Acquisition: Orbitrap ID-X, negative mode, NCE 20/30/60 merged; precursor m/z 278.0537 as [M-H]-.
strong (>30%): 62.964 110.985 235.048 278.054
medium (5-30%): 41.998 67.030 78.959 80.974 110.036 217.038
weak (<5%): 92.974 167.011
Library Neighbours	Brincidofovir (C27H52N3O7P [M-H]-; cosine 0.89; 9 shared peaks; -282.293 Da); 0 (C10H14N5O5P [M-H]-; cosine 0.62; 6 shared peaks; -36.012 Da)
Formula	C8H14N3O6P
Class	Diazines / Pyrimidines and pyrimidine derivatives
Groups	alcohol; pyrimidine
Name	Cidofovir
Smiles	c1cn(CC(CO)OCP(=O)(O)O)c(=O)nc1N
